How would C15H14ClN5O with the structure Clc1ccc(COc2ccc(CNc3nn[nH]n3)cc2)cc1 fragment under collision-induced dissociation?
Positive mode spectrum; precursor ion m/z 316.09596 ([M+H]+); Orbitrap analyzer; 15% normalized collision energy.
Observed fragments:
Peak m/z, Int., label
125.01532, 100, C7H6Cl+
231.05751, 62, C14H12ClO+
98.04614, 6, C2H4N5+
141.06992, 2, 
316.09439, 2, 
